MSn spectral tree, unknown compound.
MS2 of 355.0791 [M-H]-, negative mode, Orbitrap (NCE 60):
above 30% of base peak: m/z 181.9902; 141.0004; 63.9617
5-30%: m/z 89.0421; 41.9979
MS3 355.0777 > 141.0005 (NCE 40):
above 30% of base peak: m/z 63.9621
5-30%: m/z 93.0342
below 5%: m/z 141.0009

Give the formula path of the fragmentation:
C15H19N2O4S2- -(C9H14N2O2S)-> C6H5O2S-
formula: C15H20N2O4S2
smiles: CC(C)(C)SCCNC(=O)CN1C(=O)c2ccccc2S1(=O)=O
